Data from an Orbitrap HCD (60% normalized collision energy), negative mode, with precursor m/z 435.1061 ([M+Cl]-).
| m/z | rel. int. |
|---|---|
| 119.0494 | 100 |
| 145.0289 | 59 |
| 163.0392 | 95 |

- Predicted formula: C18H24O10
- What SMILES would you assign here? O=C(C=Cc1ccc(O)cc1)OCC(O)COC1OC(CO)C(O)C(O)C1O
- What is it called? Regaloside A
